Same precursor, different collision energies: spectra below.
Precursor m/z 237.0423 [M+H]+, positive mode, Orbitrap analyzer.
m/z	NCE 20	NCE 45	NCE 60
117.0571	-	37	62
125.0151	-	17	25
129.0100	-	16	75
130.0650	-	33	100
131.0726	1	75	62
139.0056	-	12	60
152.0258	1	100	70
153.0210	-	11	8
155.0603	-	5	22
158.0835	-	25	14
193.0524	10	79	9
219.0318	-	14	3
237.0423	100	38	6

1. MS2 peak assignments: 219.0318 C11H8ClN2O+; 193.0524 C10H10ClN2+; 158.0835 C10H10N2+; 155.0603 C10H7N2+; 125.0151 C7H6Cl+
2. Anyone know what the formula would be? C11H9ClN2O2
3. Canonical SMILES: Cc1c(C(=O)O)cnn1-c1cccc(Cl)c1
